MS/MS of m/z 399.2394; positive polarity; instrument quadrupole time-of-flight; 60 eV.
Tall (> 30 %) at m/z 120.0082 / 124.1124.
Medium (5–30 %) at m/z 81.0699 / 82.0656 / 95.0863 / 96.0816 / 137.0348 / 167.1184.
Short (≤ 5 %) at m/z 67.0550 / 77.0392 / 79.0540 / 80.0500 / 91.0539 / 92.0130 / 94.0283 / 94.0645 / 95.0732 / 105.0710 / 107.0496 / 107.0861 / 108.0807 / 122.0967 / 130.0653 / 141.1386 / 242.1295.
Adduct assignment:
[M+H]+
Exact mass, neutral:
398.2318
Calculated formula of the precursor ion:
C22H31N4O3+
Top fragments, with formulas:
124.1124 C8H14N+; 120.0082 C6H2NO2+; 82.0656 C5H8N+
Which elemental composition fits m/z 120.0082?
C6H2NO2+
Top-ranked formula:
C22H30N4O3
Annotated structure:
NC(=O)c1c[nH]c(C(=O)N2CCC(C3(NC(=O)CC4CC4C4CC4)CC3)CC2)c1
